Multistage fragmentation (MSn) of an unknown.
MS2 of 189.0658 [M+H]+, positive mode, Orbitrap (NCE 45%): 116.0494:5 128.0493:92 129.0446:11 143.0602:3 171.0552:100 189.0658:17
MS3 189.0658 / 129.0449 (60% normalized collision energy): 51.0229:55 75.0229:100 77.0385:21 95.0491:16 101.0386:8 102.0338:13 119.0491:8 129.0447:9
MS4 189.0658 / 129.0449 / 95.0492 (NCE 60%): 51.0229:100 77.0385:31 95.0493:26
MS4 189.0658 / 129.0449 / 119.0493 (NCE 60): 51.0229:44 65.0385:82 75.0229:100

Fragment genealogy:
C10H9N2O2+, minus C2H4O2 gives C8H5N2+
Q: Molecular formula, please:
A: C10H8N2O2
Q: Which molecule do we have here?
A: 4-aminoquinoline-3-carboxylic Acid
Q: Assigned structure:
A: Nc1c(C(=O)O)cnc2ccccc12
